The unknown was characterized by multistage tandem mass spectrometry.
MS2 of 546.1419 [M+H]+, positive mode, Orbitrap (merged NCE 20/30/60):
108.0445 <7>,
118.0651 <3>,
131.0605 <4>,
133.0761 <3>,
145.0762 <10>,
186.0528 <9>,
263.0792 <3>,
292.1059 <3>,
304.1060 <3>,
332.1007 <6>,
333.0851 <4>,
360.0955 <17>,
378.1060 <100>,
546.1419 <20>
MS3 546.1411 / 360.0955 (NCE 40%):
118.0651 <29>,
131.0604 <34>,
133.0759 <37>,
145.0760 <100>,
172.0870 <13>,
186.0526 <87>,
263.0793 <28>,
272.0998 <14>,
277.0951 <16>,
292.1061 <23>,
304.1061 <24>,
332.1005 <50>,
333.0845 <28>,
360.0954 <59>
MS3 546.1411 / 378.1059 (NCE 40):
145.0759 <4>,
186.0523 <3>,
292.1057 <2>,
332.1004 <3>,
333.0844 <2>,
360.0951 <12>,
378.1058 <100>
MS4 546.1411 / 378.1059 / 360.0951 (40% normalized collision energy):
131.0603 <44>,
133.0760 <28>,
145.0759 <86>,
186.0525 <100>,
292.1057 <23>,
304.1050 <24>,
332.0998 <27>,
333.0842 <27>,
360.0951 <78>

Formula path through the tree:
C25H23F3N5O4S+, minus C7H10N2O2S gives C18H13F3N3O2+
{"formula": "C25H22F3N5O4S", "class": "Pyridines and derivatives / Pyrazolylpyridines", "smiles": "Cc1c(-c2ccnn2C)cc(C(=O)NCc2ccc(S(C)(=O)=O)cn2)c(=O)n1-c1cccc(C(F)(F)F)c1"}
